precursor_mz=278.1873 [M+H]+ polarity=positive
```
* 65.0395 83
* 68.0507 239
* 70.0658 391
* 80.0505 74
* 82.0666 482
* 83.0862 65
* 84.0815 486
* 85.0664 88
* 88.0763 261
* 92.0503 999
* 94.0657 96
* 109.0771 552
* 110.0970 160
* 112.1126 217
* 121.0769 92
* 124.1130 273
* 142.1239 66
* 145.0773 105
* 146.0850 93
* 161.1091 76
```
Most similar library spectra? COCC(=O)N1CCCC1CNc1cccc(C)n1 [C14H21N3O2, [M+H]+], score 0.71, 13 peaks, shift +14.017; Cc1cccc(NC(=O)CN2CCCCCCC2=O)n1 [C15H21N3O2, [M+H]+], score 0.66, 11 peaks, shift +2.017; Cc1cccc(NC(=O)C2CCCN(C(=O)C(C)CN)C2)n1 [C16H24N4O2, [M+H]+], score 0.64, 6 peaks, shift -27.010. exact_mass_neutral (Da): 277.1790. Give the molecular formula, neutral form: C15H23N3O2. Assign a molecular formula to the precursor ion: C15H24N3O2+. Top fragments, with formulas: 109.0771 C6H9N2+; 92.0503 C6H6N+; 84.0815 C5H10N+. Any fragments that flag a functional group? 84.0815 = tetrahydropyridinium (piperidine type). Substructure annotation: carboxylic acid; tertiary amine; pyridine; piperidine. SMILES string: CCC(C(=O)O)N1CCC(Nc2cccc(C)n2)CC1. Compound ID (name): 2-{4-[(6-methylpyridin-2-yl)amino]piperidin-1-yl}butanoic acid. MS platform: Bruker timsTOF Pro 2. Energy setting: 60 eV.
